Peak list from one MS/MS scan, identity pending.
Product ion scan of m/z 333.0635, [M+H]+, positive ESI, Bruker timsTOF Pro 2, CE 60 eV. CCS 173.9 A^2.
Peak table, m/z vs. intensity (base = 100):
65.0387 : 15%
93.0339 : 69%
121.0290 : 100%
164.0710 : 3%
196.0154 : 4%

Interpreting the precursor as [M+H]+ gives M = 333.0635 - 1.0073, i.e. 332.0562 Da.
Mass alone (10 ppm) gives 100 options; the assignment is C12H11F3N4O2S, error +2.2 ppm, RDBE 8.
Product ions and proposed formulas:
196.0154 C5H5F3N3S+, loss of C7H7NO2
164.0710 C9H10NO2+, loss of C3H2F3N3S
121.0290 C7H5O2+, loss of C5H7F3N4S
93.0339 C6H5O+, loss of C6H7F3N4OS
65.0387 C5H5+, loss of C7H7F3N4O2S
Substructure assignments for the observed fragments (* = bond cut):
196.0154 *CCNc1nnc(C(F)(F)F)s1
164.0710 *CCNC(=O)c1ccc(O)cc1
121.0290 *C(=O)c1ccc(O)cc1
93.0339 *c1ccc(O)cc1
The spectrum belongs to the C12H11F3N4O2S compound O=C(NCCNc1nnc(C(F)(F)F)s1)c1ccc(O)cc1.
